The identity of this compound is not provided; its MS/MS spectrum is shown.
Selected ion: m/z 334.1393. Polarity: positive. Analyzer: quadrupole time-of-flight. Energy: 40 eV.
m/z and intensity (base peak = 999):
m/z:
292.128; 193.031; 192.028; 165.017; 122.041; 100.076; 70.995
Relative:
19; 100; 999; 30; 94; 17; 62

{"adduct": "[M+H]+", "precursor_ion": "C17H21FN3OS+", "fragments": "192.028 C10H7FNS+", "formula": "C17H20FN3OS", "groups": "amide; tertiary amine; benzene ring; thiazole; aryl fluoride", "smiles": "c1(-c2nc(CN3CCCN(C(C)=O)CC3)cs2)ccccc1F"}
